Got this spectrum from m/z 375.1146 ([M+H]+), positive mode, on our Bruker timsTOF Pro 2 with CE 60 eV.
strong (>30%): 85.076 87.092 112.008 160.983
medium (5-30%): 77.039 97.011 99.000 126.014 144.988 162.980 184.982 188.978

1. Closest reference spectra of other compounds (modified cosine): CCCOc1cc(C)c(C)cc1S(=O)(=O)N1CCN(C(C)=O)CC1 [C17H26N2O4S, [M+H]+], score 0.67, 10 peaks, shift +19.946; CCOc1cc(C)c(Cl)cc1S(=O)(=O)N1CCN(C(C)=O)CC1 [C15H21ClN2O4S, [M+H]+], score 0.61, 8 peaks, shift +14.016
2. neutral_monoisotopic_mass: 374.1067
3. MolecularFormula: C16H23ClN2O4S
4. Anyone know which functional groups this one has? amide, sulfonamide, benzene ring, piperazine, aryl chloride
5. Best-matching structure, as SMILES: CCCOc1cc(C)c(Cl)cc1S(=O)(=O)N1CCN(C(C)=O)CC1
